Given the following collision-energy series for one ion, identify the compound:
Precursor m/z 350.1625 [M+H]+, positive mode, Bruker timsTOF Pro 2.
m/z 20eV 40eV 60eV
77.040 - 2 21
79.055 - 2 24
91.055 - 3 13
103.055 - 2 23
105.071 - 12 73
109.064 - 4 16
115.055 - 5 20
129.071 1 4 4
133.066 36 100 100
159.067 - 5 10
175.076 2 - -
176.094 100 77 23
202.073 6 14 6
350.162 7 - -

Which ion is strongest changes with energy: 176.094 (C8H10N5+) at the low end, 133.066 (C9H9O+) at the high end.
Based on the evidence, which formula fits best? C19H19N5O2
Suggested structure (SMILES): Cc1ccc(-n2nccc2NC(=O)CC2OCCc3ccccc32)nn1
Annotated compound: 2-(3,4-dihydro-1H-2-benzopyran-1-yl)-N-[1-(6-methylpyridazin-3-yl)-1H-pyrazol-5-yl]acetamide
